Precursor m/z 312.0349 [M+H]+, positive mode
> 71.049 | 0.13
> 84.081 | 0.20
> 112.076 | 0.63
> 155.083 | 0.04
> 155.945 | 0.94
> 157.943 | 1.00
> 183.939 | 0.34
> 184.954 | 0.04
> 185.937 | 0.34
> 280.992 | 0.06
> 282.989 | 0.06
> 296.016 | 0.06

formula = C12H14BrN3O2
groups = amide, lactam, pyridine, aryl bromide
smiles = c1ccc(Br)c(C(=O)NC2CCC(=O)N(C)C2)n1
instrument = Bruker timsTOF Pro 2
collision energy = 40 eV
ccs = 160.0
